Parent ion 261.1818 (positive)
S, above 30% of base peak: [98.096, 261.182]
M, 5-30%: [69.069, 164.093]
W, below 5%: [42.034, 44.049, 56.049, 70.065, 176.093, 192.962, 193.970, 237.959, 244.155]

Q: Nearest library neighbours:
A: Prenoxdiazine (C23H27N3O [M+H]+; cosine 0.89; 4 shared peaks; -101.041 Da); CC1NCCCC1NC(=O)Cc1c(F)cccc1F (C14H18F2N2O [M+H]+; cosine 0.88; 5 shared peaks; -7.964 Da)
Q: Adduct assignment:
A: [M+H]+
Q: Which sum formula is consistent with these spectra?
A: C13H20N6
Q: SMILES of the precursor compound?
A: c1nn(C)c2ncnc(N(C)CC3CCNCC3)c12
Q: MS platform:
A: Orbitrap ID-X
Q: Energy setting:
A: stepped or merged NCE 20/30/60
